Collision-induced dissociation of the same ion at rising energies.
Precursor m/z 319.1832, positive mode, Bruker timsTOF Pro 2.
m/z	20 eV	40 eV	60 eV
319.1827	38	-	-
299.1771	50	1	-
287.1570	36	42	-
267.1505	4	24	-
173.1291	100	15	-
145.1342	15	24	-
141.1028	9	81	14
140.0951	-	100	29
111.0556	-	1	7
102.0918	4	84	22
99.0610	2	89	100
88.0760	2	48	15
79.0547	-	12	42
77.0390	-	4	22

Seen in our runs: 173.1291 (C8H17N2O2+) tops the low-energy scan, 99.0610 (C6H8F+) tops the high-energy scan.
Adduct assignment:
[M+H]+
Fragment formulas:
299.1771 C15H24FN2O3+; 287.1570 C14H21F2N2O2+; 267.1505 C14H20FN2O2+; 173.1291 C8H17N2O2+; 145.1342 C7H17N2O+; 141.1028 C7H13N2O+; 140.0951 C7H12N2O+; 102.0918 C5H12NO+
Neutral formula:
C15H24F2N2O3
Inferred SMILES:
COCCN1CCCN(C(=O)C2CCC(F)(F)CC2)CC1=O
